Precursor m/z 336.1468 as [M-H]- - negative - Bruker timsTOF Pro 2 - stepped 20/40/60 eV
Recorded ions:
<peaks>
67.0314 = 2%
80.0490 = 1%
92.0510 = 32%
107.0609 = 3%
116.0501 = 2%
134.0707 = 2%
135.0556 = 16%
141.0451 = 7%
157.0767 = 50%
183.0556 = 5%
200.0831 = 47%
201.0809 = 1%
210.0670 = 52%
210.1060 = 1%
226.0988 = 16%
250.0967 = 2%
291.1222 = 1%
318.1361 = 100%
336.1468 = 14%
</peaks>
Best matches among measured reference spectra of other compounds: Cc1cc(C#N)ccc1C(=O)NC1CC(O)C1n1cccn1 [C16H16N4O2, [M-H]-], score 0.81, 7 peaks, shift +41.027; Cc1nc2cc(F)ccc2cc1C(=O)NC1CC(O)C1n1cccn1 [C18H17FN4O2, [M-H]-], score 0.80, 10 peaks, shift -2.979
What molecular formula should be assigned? C18H19N5O2
What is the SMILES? Cc1c(C(=O)NC2CC(O)C2n2cccn2)cnn1-c1ccccc1
Name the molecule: N-[(1S,2R,3R)-3-hydroxy-2-(1H-pyrazol-1-yl)cyclobutyl]-5-methyl-1-phenyl-1H-pyrazole-4-carboxamide
